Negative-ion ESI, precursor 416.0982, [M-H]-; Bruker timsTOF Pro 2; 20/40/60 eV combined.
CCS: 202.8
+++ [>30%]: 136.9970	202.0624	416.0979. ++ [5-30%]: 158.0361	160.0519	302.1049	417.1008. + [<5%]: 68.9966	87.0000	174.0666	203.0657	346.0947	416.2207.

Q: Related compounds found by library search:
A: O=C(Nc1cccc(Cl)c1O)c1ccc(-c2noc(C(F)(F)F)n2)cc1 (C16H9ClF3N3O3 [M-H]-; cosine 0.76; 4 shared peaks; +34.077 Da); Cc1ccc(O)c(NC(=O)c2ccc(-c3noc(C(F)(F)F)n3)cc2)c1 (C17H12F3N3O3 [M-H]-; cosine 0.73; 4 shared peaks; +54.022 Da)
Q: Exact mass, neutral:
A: 417.1049
Q: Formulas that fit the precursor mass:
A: C19H14F3N5O3 (+1.4 ppm), C15H18F6N3O2P (+3.3 ppm), C14H21F2NO11 (-6.7 ppm), C21H17F2NO6 (+7.4 ppm), C13H25ClF4NO5P (-9.6 ppm); 207 CHNOPSFCl formulas within 10 ppm
Q: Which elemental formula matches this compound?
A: C19H14F3N5O3
Q: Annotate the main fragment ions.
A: 202.0624 C10H8N3O2-, 160.0519 C8H6N3O-, 136.9970 C3F3N2O-
Q: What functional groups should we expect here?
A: amide; benzene ring; furan; pyrazole; trifluoromethyl
Q: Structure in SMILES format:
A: Cc1ccc(-c2n[nH]c(NC(=O)c3cccc(-c4noc(C(F)(F)F)n4)c3)c2C)o1
